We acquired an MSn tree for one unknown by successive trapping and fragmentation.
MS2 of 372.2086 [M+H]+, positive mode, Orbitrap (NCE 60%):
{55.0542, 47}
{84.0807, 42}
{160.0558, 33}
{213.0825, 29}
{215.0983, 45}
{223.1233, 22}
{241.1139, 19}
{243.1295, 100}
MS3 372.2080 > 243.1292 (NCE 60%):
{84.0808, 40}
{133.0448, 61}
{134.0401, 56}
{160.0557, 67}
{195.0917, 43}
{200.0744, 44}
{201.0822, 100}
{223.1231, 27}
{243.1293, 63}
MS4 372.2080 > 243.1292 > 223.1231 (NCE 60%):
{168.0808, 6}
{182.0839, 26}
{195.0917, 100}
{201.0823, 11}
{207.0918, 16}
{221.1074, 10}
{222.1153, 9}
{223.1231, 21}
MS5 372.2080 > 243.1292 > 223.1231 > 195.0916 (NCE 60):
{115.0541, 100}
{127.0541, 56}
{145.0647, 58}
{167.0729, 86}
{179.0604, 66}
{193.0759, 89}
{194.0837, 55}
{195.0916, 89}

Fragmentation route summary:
C21H27FN3O2+ -(C6H11NO2)-> C15H16FN2+ -(FH)-> C15H15N2+ -(C2H4)-> C13H11N2+
Q: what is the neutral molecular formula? C21H26FN3O2. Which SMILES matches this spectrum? COCc1cc(N2CCCC(C(=O)NCC3CC3)C2)c2cc(F)ccc2n1.
